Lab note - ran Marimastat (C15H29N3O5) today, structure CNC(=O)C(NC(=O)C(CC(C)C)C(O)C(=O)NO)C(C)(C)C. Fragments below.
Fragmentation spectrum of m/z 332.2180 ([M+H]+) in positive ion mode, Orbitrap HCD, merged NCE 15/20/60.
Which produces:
69.0696 = 0.12 (C5H9+), 81.0696 = 0.07 (C6H9+), 86.0963 = 1.00 (C5H12N+), 212.1649 = 0.05 (C12H22NO2+), 240.1597 = 0.08 (C13H22NO3+), 271.2020 = 0.05 (C14H27N2O3+), 273.1814 = 0.13 (C13H25N2O4+), 301.1761 = 0.20 (C14H25N2O5+)
